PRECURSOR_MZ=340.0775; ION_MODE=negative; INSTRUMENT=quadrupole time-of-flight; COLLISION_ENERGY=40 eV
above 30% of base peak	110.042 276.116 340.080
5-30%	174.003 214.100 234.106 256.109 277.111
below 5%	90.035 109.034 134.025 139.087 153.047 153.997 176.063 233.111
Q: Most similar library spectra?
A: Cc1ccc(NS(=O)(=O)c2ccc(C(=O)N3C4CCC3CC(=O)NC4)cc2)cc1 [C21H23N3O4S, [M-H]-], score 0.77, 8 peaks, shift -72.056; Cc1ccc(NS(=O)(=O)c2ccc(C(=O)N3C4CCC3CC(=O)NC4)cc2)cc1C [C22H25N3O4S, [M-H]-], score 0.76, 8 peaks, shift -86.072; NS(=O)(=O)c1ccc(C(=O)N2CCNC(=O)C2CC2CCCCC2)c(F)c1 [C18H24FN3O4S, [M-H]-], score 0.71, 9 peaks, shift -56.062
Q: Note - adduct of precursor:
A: [M-H]-
Q: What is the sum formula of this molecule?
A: C14H16FN3O4S
Q: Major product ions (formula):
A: 174.003 C6H5FNO2S-, 139.087 C7H11N2O-, 110.042 C6H5FN-
Q: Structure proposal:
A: NS(=O)(=O)c1ccc(C(=O)N2C3CCC2CC(=O)NC3)c(F)c1
